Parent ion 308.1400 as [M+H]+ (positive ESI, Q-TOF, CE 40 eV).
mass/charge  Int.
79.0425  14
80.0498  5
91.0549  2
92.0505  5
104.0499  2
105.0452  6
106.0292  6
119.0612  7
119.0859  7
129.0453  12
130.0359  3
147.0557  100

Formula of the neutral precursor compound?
C18H17N3O2
Elucidated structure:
CCc1ccc(CNC(=O)c2cc(-c3cccnc3)on2)cc1
